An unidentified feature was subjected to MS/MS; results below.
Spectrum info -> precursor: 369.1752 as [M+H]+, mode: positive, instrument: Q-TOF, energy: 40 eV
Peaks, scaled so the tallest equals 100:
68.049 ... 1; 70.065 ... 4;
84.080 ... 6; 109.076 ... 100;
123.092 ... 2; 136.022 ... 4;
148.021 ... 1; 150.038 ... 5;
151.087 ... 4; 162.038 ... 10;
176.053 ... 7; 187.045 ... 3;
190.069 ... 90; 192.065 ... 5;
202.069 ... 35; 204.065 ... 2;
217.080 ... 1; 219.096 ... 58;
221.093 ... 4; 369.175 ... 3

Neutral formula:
C20H24N4OS
Inferred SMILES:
Cc1nn(C)cc1CCC(=O)N1CCCC(c2nc3ccccc3s2)C1
Assigned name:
1-[3-(1,3-benzothiazol-2-yl)piperidin-1-yl]-3-(1,3-dimethyl-1H-pyrazol-4-yl)propan-1-one
